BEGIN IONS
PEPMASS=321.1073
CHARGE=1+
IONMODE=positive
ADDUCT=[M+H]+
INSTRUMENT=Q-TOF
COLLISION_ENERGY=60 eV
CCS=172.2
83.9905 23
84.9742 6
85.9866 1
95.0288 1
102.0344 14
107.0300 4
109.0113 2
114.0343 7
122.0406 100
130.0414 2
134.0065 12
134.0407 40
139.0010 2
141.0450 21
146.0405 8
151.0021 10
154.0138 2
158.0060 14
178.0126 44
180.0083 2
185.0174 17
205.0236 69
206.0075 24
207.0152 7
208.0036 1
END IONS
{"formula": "C16H17FN2O2S", "smiles": "O=C(c1csc(-c2ccccc2F)n1)N1CCOCC1(C)C"}
